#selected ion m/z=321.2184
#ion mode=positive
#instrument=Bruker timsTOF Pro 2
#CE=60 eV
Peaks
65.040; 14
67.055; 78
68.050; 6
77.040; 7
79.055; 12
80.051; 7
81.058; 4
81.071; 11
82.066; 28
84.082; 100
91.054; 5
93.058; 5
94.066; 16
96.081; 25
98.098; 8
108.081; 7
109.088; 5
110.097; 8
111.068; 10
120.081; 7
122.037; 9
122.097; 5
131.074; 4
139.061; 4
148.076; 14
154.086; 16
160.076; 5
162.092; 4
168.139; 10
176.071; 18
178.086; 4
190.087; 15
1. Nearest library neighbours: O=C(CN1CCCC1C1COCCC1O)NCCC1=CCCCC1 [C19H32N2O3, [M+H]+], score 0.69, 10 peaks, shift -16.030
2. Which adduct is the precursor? [M+H]+
3. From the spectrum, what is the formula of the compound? C18H28N2O3
4. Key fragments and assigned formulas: 84.082 C5H10N+; 82.066 C5H8N+; 67.055 C5H7+
5. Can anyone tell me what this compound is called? 1-({4-[(3,5-dimethoxyphenyl)amino]piperidin-1-yl}methyl)cyclobutan-1-ol
6. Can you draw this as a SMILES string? COc1cc(NC2CCN(CC3(O)CCC3)CC2)cc(OC)c1
